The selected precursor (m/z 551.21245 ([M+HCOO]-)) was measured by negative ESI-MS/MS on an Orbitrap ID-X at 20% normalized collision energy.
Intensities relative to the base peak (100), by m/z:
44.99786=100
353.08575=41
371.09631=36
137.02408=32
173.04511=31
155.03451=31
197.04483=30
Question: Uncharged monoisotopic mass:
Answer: 506.2152
Question: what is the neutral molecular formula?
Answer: C26H34O10
Question: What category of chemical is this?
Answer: Phenylpropanoids and polyketides / 2-arylbenzofuran flavonoids
Question: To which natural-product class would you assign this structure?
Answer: Shikimates and Phenylpropanoids > Lignans > Neolignans
Question: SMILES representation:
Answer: COc1cc(C2Oc3c(OC)cc(CCCO)cc3C2CO)ccc1OC1OC(C)C(O)C(O)C1O
Question: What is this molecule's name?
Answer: Icariside E4
Question: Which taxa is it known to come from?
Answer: Acer truncatum, Acer saccharum
